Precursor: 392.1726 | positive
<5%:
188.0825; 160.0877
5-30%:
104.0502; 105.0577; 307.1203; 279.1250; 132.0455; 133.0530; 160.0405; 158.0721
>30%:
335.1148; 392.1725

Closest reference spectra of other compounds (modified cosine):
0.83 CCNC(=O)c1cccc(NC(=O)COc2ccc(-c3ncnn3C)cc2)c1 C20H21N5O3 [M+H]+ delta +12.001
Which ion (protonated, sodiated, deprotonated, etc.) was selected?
[M+H]+
Formula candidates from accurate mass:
C21H21N5O3 (+2.3 ppm), C20H26ClN3O3 (-2.4 ppm), C13H31ClN3O6P (+3.6 ppm), C14H30FNO8S (-5.9 ppm), C12H31Cl2N7OS (-8.8 ppm); 99 CHNOPSFCl formulas within 10 ppm
Which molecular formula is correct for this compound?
C21H21N5O3
Exercise: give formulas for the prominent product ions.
335.1148 C18H15N4O3+, 307.1203 C17H15N4O2+, 279.1250 C16H15N4O+, 160.0405 C9H6NO2+, 158.0721 C9H8N3+, 132.0455 C8H6NO+, 105.0577 C7H7N+, 104.0502 C7H6N+
Structural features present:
amide; benzene ring
What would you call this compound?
N-cyclopropyl-3-{2-[4-(1-methyl-1H-1,2,4-triazol-3-yl)phenoxy]acetamido}benzamide
SMILES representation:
c1(OCC(=O)Nc2cccc(C(=O)NC3CC3)c2)ccc(-c2ncn(C)n2)cc1
Instrument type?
Bruker timsTOF Pro 2
Energy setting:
stepped 20/40/60 eV
CCS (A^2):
190.8
